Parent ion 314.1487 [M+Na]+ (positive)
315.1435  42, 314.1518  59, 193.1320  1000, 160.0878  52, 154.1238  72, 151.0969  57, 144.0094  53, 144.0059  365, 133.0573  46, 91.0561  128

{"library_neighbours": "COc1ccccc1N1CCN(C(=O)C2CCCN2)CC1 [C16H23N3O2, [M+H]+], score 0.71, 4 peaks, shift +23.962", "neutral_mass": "291.1583", "candidate_formulas": "C15H21N3O3 (+4.1 ppm), C13H23F2N3S (+4.8 ppm), C12H22F5NO (-9.2 ppm), C20H21NO (-9.7 ppm); 16 CHNOPSFCl formulas within 10 ppm", "formula": "C15H21N3O3", "fragments": "193.1320 C9H18N2NaO+, 160.0878 C9H10N3+, 154.1238 C9H16NO+, 151.0969 C7H14NNaO+, 144.0059 C6H3NNaO2+", "smiles": "O=C(NCCCN1CCCCCC1=O)c1cccnc1O", "instrument": "Bruker timsTOF Pro 2", "collision_energy": "40 eV", "ccs": "172.4"}
